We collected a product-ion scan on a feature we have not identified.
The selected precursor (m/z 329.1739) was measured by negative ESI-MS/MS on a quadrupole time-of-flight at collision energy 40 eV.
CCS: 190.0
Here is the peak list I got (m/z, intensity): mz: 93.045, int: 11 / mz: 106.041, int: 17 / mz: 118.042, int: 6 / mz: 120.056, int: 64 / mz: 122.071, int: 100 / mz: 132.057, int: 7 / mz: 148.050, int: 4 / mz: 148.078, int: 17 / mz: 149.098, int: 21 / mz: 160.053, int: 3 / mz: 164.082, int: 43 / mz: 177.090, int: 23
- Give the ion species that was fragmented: [M-H]-
- Determine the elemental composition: C16H22N6O2
- Resolved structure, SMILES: n1c(C)n[nH]c1C1CC(OC)CN1C(=O)c1cnn(C2CCC2)c1
- What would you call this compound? 5-[(2S,4R)-1-(1-cyclobutyl-1H-pyrazole-4-carbonyl)-4-methoxypyrrolidin-2-yl]-3-methyl-1H-1,2,4-triazole
